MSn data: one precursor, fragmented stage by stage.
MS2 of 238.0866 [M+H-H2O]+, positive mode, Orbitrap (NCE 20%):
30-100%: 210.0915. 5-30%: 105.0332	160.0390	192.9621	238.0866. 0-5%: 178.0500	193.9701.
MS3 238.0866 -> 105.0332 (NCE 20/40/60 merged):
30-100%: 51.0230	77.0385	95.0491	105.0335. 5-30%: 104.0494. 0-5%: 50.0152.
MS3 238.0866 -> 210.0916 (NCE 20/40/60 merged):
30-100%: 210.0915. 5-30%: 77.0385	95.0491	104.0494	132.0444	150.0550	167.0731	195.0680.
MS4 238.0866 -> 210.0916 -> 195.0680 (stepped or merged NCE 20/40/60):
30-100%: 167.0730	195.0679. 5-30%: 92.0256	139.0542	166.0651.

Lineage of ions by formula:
C15H12NO2+ -(C8H7NO)-> C7H5O+
C15H12NO2+ -(CO)-> C14H12NO+ -(CH3)-> C13H9NO+
1. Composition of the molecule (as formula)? C15H13NO3
2. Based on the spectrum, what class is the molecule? Benzenoids > Benzene and substituted derivatives > Benzophenones
3. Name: Amfenac
4. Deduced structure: O=C(c1ccccc1)c1cccc(CC(=O)O)c1N
